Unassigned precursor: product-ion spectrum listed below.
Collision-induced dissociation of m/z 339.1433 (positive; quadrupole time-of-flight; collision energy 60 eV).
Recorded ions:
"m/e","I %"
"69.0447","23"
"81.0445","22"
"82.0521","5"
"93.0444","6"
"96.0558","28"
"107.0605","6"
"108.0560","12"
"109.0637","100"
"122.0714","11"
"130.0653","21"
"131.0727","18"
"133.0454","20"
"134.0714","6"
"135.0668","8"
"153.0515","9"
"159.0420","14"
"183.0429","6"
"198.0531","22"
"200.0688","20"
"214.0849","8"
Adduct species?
[M+H]+
Which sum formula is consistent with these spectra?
C16H17F3N4O
Best-matching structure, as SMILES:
Nc1ccnc(CN2CCOC(c3ccc(C(F)(F)F)cc3)C2)n1
